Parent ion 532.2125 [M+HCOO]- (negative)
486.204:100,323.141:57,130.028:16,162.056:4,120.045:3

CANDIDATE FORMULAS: C19H39Cl2N5O3S (-1.6 ppm), C26H26FN7O2 (+2.2 ppm), C20H33F4N3O4S (+3.1 ppm), C16H33N5O12 (+3.5 ppm); 108 CHNOPSFCl formulas within 5 ppm
FORMULA: C26H26FN7O2
FRAGMENTS: 486.204 C26H25FN7O2-; 162.056 C9H8NO2-
CLASS: Organoheterocyclic compounds > Diazinanes > Piperazines
NAME: Avitinib
SMILES: C=CC(=O)Nc1cccc(Oc2nc(Nc3ccc(N4CCN(C)CC4)c(F)c3)nc3[nH]ccc23)c1
INSTRUMENT: Orbitrap ID-X
COLLISION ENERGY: NCE 15/20/60 merged
